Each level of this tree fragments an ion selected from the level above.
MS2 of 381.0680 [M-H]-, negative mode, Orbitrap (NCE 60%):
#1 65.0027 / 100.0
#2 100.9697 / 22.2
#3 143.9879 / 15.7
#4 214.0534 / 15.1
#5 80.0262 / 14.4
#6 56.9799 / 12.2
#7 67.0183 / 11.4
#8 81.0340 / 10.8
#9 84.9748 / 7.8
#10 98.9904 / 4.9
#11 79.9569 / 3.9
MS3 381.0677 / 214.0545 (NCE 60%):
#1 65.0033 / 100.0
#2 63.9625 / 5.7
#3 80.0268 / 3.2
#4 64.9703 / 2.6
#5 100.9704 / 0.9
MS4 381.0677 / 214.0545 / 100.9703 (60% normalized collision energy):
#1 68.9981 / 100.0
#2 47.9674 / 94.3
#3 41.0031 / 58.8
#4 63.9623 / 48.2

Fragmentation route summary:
C17H18ClN2O4S-, minus C8H6ClNO gives C9H12NO3S-, minus C6H11NO gives C3HO2S-
Formula: C17H19ClN2O4S
Smiles: Cc1ccc(Cl)cc1NC(=O)c1cc(S(=O)(=O)N2CCCC2)c(C)o1
